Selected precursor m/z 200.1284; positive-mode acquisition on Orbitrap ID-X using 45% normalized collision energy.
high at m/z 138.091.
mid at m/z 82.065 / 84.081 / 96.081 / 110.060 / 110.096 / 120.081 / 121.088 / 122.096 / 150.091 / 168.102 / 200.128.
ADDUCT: [M+H]+
FRAGMENTS: 168.102 C9H14NO2+; 138.091 C8H12NO+; 122.096 C8H12N+; 110.060 C6H8NO+; 84.081 C5H10N+
DIAGNOSTIC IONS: 84.081 = tetrahydropyridinium (piperidine type)
FORMULA: C10H17NO3
CLASS: Organoheterocyclic compounds > Quinuclidines > Quinuclidones
GROUPS: ketone; alcohol; methoxy; tertiary amine; piperidine
SMILES: COCC1(CO)C(=O)C2CCN1CC2
